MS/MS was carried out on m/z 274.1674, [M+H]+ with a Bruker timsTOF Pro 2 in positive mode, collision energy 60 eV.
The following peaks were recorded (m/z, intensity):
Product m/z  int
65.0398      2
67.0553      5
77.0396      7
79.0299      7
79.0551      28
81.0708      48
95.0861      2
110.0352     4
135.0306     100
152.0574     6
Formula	C14H19N5O
Smiles	O=c1nc(NCC2CC3CCC2CC3)[nH]c2[nH]ncc12
Name	6-[({bicyclo[2.2.2]octan-2-yl}methyl)amino]-1H,4H,7H-pyrazolo[3,4-d]pyrimidin-4-one
